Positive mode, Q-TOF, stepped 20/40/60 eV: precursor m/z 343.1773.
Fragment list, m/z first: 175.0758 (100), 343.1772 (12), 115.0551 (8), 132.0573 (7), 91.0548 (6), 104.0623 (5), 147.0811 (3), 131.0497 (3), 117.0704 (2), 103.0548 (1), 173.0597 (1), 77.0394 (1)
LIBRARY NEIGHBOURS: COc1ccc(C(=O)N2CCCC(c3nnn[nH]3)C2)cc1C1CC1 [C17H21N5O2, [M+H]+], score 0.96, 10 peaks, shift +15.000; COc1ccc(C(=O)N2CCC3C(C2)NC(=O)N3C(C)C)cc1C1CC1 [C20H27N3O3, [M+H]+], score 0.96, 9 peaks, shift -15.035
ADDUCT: [M+H]+
CANDIDATE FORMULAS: C11H28ClN6O2P (+0.1 ppm), C18H22N4O3 (+2.4 ppm), C10H26N6O5S (+4.3 ppm), C13H23ClN8O (+4.9 ppm); 46 CHNOPSFCl formulas within 10 ppm
FORMULA: C18H22N4O3
PRECURSOR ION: C18H23N4O3+
FRAGMENTS: 175.0758 C11H11O2+, 147.0811 C10H11O+, 132.0573 C7H6N3+, 131.0497 C9H7O+, 115.0551 C9H7+, 104.0623 C8H8+, 91.0548 C7H7+
SMILES: COc1ccc(C(=O)N2CC(OC)CC2c2ncn[nH]2)cc1C1CC1
